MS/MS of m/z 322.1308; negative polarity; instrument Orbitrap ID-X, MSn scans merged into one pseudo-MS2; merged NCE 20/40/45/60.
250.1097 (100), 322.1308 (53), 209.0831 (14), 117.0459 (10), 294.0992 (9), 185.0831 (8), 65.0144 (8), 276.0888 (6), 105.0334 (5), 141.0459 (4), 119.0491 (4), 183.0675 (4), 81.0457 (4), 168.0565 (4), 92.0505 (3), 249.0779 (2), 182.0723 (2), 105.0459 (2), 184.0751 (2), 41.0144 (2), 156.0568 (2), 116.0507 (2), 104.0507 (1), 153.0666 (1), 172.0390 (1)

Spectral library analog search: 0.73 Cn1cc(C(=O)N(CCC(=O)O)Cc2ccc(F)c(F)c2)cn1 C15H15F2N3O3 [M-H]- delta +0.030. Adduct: [M-H]-. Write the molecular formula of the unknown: C17H17N5O2. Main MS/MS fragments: 294.0992 C15H12N5O2-, 276.0888 C15H10N5O-, 250.1097 C14H12N5-, 185.0831 C10H9N4-, 183.0675 C10H7N4-. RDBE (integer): 12. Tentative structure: c1(Nc2cc(-n3ncc(C(=O)OCC)c3C)ncn2)ccccc1.
